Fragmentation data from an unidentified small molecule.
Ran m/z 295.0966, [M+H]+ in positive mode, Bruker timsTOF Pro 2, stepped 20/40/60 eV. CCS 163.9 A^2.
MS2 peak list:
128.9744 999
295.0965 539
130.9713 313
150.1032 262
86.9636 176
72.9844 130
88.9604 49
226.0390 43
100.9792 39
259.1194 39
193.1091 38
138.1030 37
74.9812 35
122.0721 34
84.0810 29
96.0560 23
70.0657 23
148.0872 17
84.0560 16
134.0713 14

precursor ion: C13H16ClN4O2+
fragments: 150.1032 C8H12N3+; 128.9744 C5H2ClO2+; 72.9844 C3H2Cl+
formula: C13H15ClN4O2
rdbe: 8
smiles: Cc1nc(C2CCCCN2C(=O)c2ccoc2Cl)n[nH]1
